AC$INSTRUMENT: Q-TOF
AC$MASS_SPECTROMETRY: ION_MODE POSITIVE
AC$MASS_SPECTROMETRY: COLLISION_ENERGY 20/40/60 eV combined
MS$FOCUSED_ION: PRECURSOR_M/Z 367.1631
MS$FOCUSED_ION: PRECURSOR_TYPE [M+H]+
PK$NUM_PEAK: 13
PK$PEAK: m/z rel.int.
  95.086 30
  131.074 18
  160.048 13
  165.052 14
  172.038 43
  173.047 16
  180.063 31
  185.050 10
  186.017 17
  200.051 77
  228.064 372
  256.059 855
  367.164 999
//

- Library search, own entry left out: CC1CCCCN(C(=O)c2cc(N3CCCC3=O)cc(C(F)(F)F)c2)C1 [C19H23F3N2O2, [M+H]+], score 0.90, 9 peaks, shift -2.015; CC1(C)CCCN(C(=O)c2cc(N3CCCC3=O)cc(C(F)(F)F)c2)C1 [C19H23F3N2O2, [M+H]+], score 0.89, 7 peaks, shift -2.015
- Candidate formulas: C19H21F3N2O2 (+0.8 ppm), C13H23F5N2O4 (-5.4 ppm), C17H20F6N2 (+7.5 ppm), C17H29ClFO3P (+8.6 ppm); 80 CHNOPSFCl formulas within 10 ppm
- What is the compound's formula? C19H21F3N2O2
- Determine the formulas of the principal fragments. 256.059 C12H9F3NO2+; 228.064 C11H9F3NO+; 172.038 C8H5F3N+; 95.086 C7H11+
- Propose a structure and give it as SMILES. O=C(c1cc(N2CCCC2=O)cc(C(F)(F)F)c1)N1CCC2(CCC2)C1
- What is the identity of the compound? 1-(3-{6-azaspiro[3.4]octane-6-carbonyl}-5-(trifluoromethyl)phenyl)pyrrolidin-2-one
